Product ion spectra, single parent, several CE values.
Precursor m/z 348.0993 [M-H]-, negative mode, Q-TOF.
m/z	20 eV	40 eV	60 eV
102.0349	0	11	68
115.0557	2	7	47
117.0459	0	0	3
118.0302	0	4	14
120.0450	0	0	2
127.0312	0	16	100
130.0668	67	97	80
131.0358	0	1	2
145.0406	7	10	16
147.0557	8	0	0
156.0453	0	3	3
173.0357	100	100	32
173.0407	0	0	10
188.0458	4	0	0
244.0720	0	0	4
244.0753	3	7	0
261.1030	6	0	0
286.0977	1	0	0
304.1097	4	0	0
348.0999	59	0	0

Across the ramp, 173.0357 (C9H5N2O2-) is the base peak at the low end and 127.0312 (C8H3N2-) at the high end.
formula	C19H15N3O4
name	2-(4-oxo-3,4-dihydrophthalazine-1-amido)-2,3-dihydro-1H-indene-2-carboxylic acid
smiles	O=C(NC1(C(=O)O)Cc2ccccc2C1)c1n[nH]c(=O)c2ccccc12
